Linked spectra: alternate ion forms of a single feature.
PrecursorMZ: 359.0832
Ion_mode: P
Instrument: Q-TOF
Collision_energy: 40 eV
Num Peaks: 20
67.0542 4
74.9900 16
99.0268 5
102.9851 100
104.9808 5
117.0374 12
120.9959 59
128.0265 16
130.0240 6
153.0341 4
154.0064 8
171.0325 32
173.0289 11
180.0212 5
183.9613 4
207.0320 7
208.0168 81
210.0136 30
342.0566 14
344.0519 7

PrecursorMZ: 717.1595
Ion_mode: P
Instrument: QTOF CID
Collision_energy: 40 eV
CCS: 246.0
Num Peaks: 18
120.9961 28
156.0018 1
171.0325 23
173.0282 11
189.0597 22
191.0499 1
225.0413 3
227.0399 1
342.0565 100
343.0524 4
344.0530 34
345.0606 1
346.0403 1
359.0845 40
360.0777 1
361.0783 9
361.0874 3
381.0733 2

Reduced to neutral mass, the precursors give 358.0759 from 359.0832 as [M+H]+, 358.0761 from 717.1595 as [2M+H]+.
{"formula": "C15H19ClN2O4S", "fragments": "from the [M+H]+ precursor, 208.0168 C10H7ClNO2+, 171.0325 C7H8ClN2O+, 120.9959 C3H5O3S+, 102.9851 C3H3O2S+, 74.9900 C2H3OS+", "smiles": "NC(=O)c1cc(NC(=O)CCS(=O)(=O)C2CCCC2)ccc1Cl"}
